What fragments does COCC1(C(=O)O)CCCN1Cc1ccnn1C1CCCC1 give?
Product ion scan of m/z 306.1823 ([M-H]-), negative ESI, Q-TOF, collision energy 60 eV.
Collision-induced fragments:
high, above 30% of base peak: 80.038 [C4H4N2-],67.030 [C3H3N2-],162.104 [C9H12N3-]. mid, 5-30%: 81.046 [C4H5N2-],134.072 [C7H8N3-].
CCS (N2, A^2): 173.5
